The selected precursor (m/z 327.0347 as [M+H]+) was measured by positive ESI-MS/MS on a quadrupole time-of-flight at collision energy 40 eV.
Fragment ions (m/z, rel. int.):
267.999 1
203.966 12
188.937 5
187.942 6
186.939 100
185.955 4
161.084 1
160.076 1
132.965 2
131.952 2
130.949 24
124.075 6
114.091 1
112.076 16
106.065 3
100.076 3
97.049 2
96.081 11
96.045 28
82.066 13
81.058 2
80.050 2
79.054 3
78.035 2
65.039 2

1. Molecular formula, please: C13H15BrN2O3
2. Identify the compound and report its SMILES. CCc1noc(C)c1CNC(=O)c1cc(C)c(Br)o1
3. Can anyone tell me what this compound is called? 5-bromo-N-[(3-ethyl-5-methyl-1,2-oxazol-4-yl)methyl]-4-methylfuran-2-carboxamide
